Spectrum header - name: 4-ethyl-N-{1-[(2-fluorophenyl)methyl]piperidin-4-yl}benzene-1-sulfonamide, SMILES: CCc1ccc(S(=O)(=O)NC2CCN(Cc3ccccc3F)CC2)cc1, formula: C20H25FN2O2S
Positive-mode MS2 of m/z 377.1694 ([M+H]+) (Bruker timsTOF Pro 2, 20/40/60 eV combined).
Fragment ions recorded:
377.170	0.54 C20H26FN2O2S+
192.119	0.25 C12H15FN+
109.045	1.00 C7H6F+
83.029	0.05
82.065	0.02 C5H8N+
